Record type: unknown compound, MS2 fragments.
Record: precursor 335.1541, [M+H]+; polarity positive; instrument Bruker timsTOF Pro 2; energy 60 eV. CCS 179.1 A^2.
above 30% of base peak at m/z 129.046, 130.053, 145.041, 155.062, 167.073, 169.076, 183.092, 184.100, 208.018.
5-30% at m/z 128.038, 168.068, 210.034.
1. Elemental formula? C16H22N4O2S
2. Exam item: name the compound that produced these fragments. 3-cyano-4-[4-(pyrrolidin-1-yl)piperidin-1-yl]benzene-1-sulfonamide
3. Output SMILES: N#Cc1cc(S(N)(=O)=O)ccc1N1CCC(N2CCCC2)CC1
